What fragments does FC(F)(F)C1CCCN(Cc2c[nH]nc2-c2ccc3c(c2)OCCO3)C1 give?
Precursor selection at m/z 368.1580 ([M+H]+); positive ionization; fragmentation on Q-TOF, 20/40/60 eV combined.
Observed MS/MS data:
131.0606 -- 4
132.0451 -- 3
159.0565 -- 9
187.0521 -- 2
188.0711 -- 8
198.0560 -- 3
215.0821 -- 100
